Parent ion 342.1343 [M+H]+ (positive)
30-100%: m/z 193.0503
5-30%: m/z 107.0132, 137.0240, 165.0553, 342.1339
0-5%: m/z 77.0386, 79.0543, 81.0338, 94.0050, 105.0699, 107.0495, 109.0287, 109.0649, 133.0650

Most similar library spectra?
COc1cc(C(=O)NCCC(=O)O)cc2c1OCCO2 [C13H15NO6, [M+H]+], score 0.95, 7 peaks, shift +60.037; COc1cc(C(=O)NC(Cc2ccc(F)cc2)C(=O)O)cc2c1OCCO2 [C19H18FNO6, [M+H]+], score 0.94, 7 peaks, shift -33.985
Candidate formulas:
C19H19NO5 (+2.1 ppm), C9H20ClF4N5O2 (+8.4 ppm), C8H20F4N5O3P (+8.9 ppm), C14H23Cl2F2N3 (+9.7 ppm); 59 CHNOPSFCl formulas within 10 ppm
MolecularFormula:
C19H19NO5
Assign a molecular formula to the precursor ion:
C19H20NO5+
Any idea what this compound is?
N-[(2,3-dihydro-1-benzofuran-2-yl)methyl]-8-methoxy-2,3-dihydro-1,4-benzodioxine-6-carboxamide
Q: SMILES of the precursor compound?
COc1cc(C(=O)NCC2Cc3ccccc3O2)cc2c1OCCO2
Which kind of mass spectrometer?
Bruker timsTOF Pro 2
CE:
20/40/60 eV combined
CCS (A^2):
183.7
